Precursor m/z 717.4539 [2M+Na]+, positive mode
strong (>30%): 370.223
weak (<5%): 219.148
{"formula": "C18H29N5O2", "fragments": "219.148 C11H20N2NaO+", "smiles": "C1CCCC2(C1)CN(C(=O)Nc1ccn(C(C)C)n1)CCN2C(C)=O", "instrument": "Bruker timsTOF Pro 2", "collision_energy": "stepped 20/40/60 eV", "ccs": "264.0"}
